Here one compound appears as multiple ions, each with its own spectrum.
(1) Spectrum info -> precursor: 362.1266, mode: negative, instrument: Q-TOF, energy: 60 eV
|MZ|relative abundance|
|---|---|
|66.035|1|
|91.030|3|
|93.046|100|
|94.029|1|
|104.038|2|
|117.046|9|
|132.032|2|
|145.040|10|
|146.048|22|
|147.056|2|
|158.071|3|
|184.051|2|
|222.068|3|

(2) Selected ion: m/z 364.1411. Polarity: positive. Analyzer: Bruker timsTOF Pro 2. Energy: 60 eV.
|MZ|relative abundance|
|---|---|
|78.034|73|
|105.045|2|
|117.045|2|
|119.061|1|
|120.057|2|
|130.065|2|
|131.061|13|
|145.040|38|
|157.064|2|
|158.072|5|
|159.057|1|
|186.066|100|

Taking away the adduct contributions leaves 363.1339 from 362.1266 as [M-H]-; 363.1338 from 364.1411 as [M+H]+.
formula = C19H17N5O3
fragments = from the [M+H]+ precursor, 186.066 C10H8N3O+, 158.072 C9H8N3+, 145.040 C8H5N2O+, 131.061 C8H7N2+, 78.034 C5H4N+
smiles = COCc1nc2cc(NC(=O)c3cnn(-c4ccccn4)c3C)ccc2o1
name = N-[2-(methoxymethyl)-1,3-benzoxazol-5-yl]-5-methyl-1-(pyridin-2-yl)-1H-pyrazole-4-carboxamide
